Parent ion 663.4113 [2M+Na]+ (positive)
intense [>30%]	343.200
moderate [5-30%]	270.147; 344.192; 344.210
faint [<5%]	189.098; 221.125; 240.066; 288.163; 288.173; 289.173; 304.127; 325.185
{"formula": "C18H28N2O3", "fragments": "343.200 C18H28N2NaO3+, 270.147 C15H21NNaO2+", "groups": "amide, alcohol, tertiary amine, benzene ring, piperidine", "smiles": "OC1(CC(=O)NC)CCCN(CCOc2cc(C)ccc2C)C1", "instrument": "Bruker timsTOF Pro 2", "collision_energy": "60 eV", "ccs": "247.5"}
